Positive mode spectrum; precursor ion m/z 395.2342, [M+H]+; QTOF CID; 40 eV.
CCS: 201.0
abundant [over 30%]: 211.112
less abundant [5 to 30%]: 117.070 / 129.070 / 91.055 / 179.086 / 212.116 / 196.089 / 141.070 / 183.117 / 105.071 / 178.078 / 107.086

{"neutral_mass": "394.2256", "precursor_ion": "C24H31N2O3+", "fragments": "211.112 C15H15O+; 117.070 C9H9+; 91.055 C7H7+", "diagnostic_ions": "91.055 = benzyl/tropylium", "formula": "C24H30N2O3", "rdbe": "11", "groups": "alcohol; methoxy; urea; benzene ring; piperidine", "smiles": "COc1ccc(C(Cc2ccccc2)NC(=O)N2CCC(O)(C3CC3)CC2)cc1", "name": "4-cyclopropyl-4-hydroxy-N-[1-(4-methoxyphenyl)-2-phenylethyl]piperidine-1-carboxamide"}
